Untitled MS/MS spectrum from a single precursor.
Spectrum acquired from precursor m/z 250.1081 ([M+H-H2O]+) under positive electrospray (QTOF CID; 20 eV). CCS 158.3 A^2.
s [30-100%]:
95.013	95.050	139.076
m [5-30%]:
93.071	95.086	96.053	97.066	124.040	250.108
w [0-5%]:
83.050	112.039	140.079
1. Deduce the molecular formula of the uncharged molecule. C13H17NO5
2. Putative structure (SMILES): o1ccc(C(=O)NCC(C(=O)O)C2CCOCC2)c1
3. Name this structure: 3-[(furan-3-yl)formamido]-2-(oxan-4-yl)propanoic acid
